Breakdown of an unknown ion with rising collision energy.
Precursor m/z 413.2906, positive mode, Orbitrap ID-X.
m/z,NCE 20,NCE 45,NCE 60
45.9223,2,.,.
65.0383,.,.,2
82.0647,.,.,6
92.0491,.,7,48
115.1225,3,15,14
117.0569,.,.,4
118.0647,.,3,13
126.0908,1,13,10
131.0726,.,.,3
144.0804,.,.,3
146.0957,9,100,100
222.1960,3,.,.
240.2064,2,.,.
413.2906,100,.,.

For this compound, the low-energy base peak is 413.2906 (C24H37N4O2+) and the high-energy base peak is 146.0957 (C10H12N+).
adduct: [M+H]+
fragments: 146.0957 C10H12N+; 126.0908 C7H12NO+; 118.0647 C8H8N+; 115.1225 C6H15N2+; 92.0491 C6H6N+
formula: C24H36N4O2
smiles: CCN1CCN(C(=O)CC2CCN(C(=O)C3(c4cccnc4)CCCC3)CC2)CC1
